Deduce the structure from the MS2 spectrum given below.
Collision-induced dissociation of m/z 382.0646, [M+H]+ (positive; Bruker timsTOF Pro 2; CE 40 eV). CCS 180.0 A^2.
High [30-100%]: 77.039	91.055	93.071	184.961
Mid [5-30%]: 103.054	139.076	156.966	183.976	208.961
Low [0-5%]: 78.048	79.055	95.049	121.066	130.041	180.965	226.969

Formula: C17H20BrNO4
Smiles: c1(Br)ccc(C(CC(=O)O)NC(=O)C2CC23CCOCC3)cc1
